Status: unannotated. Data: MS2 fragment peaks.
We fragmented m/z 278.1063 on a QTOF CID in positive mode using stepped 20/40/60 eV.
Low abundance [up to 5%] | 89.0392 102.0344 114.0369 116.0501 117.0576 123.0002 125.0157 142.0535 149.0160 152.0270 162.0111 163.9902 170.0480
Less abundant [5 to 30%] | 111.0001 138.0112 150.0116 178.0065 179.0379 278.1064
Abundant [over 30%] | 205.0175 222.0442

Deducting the [M+H]+ adduct from the precursor gives 278.1063 - 1.0073 = 277.0990 Da.
Considering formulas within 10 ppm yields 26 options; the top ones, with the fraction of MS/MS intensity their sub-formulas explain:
C9H13F2N5O3 +1.4 ppm, 93%
C7H15F4N5S +2.1 ppm, 76%
C14H16ClN3O +3.0 ppm, 99%
C13H16N3O2P +3.6 ppm, 99%
NOTE: C14H16ClN3O and C13H16N3O2P tie on coverage -> reporting C14H16ClN3O (+3.0 ppm, RDBE 8)
Explained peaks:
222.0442 C10H9ClN3O+, loss of butene (C4H8)
205.0175 C10H6ClN2O+, loss of C4H11N
179.0379 C9H8ClN2+, loss of C5H9NO
111.0001 C6H4Cl+, loss of C8H13N3O
Proposed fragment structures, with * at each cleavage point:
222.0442 *n1cc(C(N)=O)c(-c2ccccc2Cl)n1
205.0175 *C(=O)c1cn(*)nc1-c1ccccc1Cl
179.0379 *c1cn(*)nc1-c1ccccc1Cl
111.0001 *c1ccccc1Cl
The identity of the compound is CC(C)(C)n1cc(C(N)=O)c(-c2ccccc2Cl)n1, formula C14H16ClN3O.
